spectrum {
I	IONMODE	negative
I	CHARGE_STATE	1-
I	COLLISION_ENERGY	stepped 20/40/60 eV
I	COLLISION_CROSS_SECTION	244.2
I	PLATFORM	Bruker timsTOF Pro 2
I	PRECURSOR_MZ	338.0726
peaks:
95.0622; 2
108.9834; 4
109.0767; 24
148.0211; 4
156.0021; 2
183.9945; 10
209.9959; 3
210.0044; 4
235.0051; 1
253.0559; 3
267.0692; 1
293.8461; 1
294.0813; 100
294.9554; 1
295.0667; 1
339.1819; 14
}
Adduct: [M-H]-
Formula: C15H15ClFN3O3
Fragments: 294.0813 C14H14ClFN3O-; 148.0211 C8H3FNO-; 109.0767 C6H9N2-; 108.9834 C6H2Cl-
Neutral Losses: CO2 (carbon dioxide) to 294.0813
Smiles: O=C(NC(C(=O)O)c1ccc(Cl)c(F)c1)c1cnn(CCC)c1
Name: 2-(4-chloro-3-fluorophenyl)-2-[(1-propyl-1H-pyrazol-4-yl)formamido]acetic acid
